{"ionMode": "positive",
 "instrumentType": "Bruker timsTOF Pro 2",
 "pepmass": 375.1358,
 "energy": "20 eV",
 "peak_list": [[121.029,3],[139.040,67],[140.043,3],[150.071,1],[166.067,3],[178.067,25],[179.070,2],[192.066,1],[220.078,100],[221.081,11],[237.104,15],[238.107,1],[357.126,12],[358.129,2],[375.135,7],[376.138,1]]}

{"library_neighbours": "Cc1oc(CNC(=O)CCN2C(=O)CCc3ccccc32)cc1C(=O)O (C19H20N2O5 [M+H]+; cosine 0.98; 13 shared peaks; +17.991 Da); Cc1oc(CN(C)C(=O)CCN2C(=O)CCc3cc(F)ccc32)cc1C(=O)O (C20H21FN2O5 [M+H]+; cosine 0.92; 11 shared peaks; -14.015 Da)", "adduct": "[M+H]+", "candidate_formulas": "C13H25Cl2FN4O3 (-0.7 ppm), C19H19FN2O5 (+1.9 ppm), C22H19ClN4 (-3.5 ppm), C11H24ClFN6O3S (-4.8 ppm), C21H24Cl2N2 (-8.4 ppm); 117 CHNOPSFCl formulas within 10 ppm", "formula": "C19H19FN2O5", "groups": "carboxylic acid; amide; lactam; benzene ring; furan; aryl fluoride", "smiles": "Cc1oc(CNC(=O)CCN2C(=O)CCc3cc(F)ccc32)cc1C(=O)O"}
